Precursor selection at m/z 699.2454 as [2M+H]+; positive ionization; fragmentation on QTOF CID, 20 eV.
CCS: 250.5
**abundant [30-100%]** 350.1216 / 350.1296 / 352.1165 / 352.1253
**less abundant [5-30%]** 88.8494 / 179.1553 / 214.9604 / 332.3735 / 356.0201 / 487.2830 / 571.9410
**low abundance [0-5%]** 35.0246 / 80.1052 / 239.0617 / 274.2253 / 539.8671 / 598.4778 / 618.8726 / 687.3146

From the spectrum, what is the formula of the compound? C17H20ClN3O3. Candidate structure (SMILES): CC(C)c1cc(NC(=O)N2CCOC(c3cccc(Cl)c3)C2)no1.
